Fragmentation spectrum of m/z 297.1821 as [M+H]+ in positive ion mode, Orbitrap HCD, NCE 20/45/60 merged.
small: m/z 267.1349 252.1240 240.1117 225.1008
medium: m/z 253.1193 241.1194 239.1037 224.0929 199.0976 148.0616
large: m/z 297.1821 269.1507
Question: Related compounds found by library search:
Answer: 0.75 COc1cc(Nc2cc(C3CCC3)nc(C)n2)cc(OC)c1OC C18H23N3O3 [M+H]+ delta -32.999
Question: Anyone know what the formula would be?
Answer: C16H20N6
Question: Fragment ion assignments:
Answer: 269.1507 C14H17N6+; 253.1193 C13H13N6+; 241.1194 C12H13N6+; 239.1037 C12H11N6+; 224.0929 C12H10N5+
Question: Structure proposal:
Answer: CCN(CC)c1nc(Nc2ccccc2)c2cnn(C)c2n1
